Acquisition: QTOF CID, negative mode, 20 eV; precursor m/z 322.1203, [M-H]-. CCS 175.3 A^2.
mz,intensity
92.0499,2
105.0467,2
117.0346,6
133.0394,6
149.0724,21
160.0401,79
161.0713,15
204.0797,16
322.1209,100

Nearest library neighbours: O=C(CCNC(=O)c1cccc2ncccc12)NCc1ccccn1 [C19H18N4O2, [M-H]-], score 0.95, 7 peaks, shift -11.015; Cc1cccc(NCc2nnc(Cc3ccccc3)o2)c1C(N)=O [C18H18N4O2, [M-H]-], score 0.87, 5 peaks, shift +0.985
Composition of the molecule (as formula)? C18H17N3O3
Which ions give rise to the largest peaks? 204.0797 C10H10N3O2-; 161.0713 C9H9N2O-; 160.0401 C9H6NO2-; 149.0724 C8H9N2O-; 117.0346 C8H5O-
Any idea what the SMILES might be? O=C(CCNC(=O)c1coc2ccccc12)NCc1ccccn1
